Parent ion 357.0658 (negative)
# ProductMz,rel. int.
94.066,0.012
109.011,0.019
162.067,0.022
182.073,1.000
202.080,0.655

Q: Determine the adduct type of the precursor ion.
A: [M-H]-
Q: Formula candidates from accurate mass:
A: C14H16F2N4OS2 (-0.8 ppm), C8H15F5N4O4S (-1.0 ppm), C9H18ClF3N2O7 (-6.7 ppm), C12H24ClN2O2PS2 (+7.1 ppm), C11H17ClF6N2S (+7.1 ppm); 134 CHNOPSFCl formulas within 10 ppm
Q: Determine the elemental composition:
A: C14H16F2N4OS2
Q: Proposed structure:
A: Cc1ccsc1-c1nsc(NC(=O)N2CCCC(F)(F)CC2)n1
Q: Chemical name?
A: 4,4-difluoro-N-[3-(3-methylthiophen-2-yl)-1,2,4-thiadiazol-5-yl]azepane-1-carboxamide
Q: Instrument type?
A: Bruker timsTOF Pro 2
Q: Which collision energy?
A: 60 eV
Q: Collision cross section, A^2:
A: 184.5
